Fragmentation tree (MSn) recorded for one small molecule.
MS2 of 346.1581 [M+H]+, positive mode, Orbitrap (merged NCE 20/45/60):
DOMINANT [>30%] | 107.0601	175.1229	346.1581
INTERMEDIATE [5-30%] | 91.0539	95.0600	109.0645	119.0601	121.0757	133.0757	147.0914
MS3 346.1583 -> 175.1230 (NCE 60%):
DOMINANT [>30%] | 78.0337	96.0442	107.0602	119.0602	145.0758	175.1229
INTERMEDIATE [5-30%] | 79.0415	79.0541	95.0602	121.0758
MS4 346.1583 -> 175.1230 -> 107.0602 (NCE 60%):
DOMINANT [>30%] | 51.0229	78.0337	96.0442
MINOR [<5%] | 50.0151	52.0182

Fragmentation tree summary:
C18H24N3O2S+ -(C7H9NO2S)-> C11H15N2+ -(C5H8)-> C6H7N2+
formula: C18H23N3O2S
smiles: Cc1cccc(S(=O)(=O)NCC2CCN(c3ccccn3)CC2)c1
